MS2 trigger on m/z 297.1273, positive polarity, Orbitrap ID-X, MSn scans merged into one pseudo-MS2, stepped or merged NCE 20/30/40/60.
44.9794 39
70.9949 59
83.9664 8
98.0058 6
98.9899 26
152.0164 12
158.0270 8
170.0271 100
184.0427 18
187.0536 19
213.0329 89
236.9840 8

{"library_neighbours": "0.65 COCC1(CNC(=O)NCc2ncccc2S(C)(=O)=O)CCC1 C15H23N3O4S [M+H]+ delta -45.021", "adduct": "[M+H]+", "candidate_formulas": "C14H20N2O3S (+1.9 ppm), C13H22ClFO4 (+3.2 ppm), C10H19F2N4O2P (-4.5 ppm), C9H21ClN6OS (+4.8 ppm); 18 CHNOPSFCl formulas within 5 ppm", "formula": "C14H20N2O3S", "precursor_ion": "C14H21N2O3S+", "smiles": "COC(=O)c1nc(CCNC(=O)C(C)C2CC2)sc1C"}
